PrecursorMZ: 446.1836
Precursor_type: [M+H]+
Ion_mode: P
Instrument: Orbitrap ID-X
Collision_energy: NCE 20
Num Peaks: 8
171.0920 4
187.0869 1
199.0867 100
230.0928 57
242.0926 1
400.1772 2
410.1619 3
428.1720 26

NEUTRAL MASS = 445.1750
PRECURSOR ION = C24H24N5O4+
FRAGMENTS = 428.1720 C24H22N5O3+; 230.0928 C12H12N3O2+; 199.0867 C12H11N2O+; 171.0920 C11H11N2+
NEUTRAL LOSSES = H2O (water) to 428.1720
FORMULA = C24H23N5O4
RDBE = 16
CLASS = Diazanaphthalenes / Benzodiazines
NP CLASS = Alkaloids > Anthranilic acid alkaloids
GROUPS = lactam, alcohol, secondary amine, benzene ring, pyrimidine
SMILES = CC1NC2N(C1=O)c1ccccc1C2(O)CC1C(=O)NC(C)c2nc3ccccc3c(=O)n21
NAME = Fumiquinazoline a
